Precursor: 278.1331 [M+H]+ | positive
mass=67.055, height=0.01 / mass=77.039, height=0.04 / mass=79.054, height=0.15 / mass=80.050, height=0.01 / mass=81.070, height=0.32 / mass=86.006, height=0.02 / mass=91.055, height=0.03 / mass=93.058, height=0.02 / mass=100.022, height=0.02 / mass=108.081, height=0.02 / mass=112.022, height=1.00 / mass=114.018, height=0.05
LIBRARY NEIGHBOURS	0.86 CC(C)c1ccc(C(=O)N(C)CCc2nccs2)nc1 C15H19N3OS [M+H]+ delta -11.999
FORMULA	C14H19N3OS
GROUPS	amide; nitrile; thiazole
SMILES	CN(CCc1nccs1)C(=O)C1(C#N)CCCCC1
INSTRUMENT	Bruker timsTOF Pro 2
COLLISION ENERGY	60 eV
CCS	165.9
